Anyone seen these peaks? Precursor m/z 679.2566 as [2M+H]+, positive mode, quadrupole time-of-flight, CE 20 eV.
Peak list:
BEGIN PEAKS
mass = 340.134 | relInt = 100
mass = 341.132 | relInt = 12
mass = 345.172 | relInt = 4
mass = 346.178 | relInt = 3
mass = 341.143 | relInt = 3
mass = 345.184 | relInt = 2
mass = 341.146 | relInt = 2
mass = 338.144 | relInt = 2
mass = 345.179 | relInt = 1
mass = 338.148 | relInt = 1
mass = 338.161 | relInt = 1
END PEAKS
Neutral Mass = 339.1253
Formula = C15H21N3O4S
